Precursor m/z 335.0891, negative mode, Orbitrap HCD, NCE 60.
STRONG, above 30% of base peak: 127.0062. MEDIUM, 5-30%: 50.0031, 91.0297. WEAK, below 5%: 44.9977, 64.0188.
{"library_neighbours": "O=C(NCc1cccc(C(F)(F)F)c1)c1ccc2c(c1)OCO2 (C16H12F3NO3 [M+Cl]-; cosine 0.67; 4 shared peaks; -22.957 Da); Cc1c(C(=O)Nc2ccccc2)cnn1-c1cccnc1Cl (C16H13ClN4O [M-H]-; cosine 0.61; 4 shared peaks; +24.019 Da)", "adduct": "[M-H]-", "formula": "C13H16ClF3N4O", "smiles": "O=C(NCC1CCN(CC(F)(F)F)C1)Nc1cncc(Cl)c1"}
